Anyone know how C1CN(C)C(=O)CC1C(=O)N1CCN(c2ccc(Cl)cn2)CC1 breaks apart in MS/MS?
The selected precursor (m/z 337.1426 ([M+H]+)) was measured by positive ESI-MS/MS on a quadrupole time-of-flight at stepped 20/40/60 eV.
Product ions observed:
INTENSE: 140.071 [C7H10NO2+], 337.143 [C16H22ClN4O2+]
MODERATE: 112.076 [C6H10NO+], 155.038 [C7H8ClN2+], 181.053 [C9H10ClN2+], 198.080 [C9H13ClN3+]
FAINT: 84.081 [C5H10N+], 122.061 [C7H8NO+]
